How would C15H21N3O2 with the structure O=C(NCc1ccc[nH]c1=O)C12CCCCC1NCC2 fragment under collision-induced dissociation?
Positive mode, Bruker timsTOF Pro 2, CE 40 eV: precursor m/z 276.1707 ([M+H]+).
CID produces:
|m/z (Th)|abundance|
|-----|-----|
|80.050|0.03|
|82.065|0.02|
|95.086|0.07|
|108.045|0.19|
|122.096|0.03|
|124.113|1.00|
|151.124|0.03|
|152.108|0.04|
CCS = 165.3
